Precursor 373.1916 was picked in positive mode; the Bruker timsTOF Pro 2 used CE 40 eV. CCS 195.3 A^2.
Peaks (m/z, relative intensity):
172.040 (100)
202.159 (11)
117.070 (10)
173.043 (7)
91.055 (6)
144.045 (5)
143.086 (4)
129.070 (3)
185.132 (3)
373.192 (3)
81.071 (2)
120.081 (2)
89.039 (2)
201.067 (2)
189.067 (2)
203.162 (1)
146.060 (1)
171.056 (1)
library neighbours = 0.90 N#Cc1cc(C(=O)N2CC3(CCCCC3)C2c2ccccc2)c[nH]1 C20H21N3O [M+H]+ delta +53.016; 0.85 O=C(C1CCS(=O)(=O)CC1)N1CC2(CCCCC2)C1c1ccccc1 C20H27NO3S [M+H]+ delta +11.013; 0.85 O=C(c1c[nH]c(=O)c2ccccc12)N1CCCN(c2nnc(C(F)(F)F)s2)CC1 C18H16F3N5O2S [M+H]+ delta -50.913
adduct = [M+H]+
formula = C24H24N2O2
precursor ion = C24H25N2O2+
fragments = 202.159 C14H20N+, 172.040 C10H6NO2+, 144.045 C9H6NO+, 143.086 C11H11+, 129.070 C10H9+, 117.070 C9H9+, 91.055 C7H7+
groups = amide, benzene ring, pyridine, pyrrolidine
smiles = O=C(c1c[nH]c(=O)c2ccccc12)N1CC(c2ccccc2)C2CCCCC21
